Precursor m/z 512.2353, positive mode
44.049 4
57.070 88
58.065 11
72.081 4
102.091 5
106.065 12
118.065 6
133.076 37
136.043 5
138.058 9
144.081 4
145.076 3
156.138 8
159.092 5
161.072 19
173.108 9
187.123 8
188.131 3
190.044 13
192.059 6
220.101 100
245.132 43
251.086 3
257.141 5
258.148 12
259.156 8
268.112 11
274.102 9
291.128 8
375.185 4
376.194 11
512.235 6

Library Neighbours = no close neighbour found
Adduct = [M+H]+
Formula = C23H37N5O4S2
Class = Benzene and substituted derivatives
Name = Litronesib
Smiles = CCNCCS(=O)(=O)NCC1(c2ccccc2)SC(NC(=O)C(C)(C)C)=NN1C(=O)C(C)(C)C
Instrument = Orbitrap ID-X
Collision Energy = NCE 20/30/60 merged
